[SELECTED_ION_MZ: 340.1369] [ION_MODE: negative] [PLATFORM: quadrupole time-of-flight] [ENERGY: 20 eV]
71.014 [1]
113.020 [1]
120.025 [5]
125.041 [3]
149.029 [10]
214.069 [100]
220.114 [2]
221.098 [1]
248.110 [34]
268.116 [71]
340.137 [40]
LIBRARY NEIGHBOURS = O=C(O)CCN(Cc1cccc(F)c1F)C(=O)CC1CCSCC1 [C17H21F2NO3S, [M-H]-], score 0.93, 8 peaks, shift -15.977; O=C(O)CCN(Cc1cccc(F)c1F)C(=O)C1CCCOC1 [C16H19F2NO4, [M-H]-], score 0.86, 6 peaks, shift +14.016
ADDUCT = [M-H]-
CANDIDATE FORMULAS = C17H21F2NO4 (+0.9 ppm), C10H18F3N7O3 (+5.4 ppm), C15H21ClFN5O (+6.8 ppm), C12H19F4N5O2 (-9.7 ppm); 48 CHNOPSFCl formulas within 10 ppm
FORMULA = C17H21F2NO4
SMILES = O=C(O)CCN(Cc1cccc(F)c1F)C(=O)CC1CCOCC1
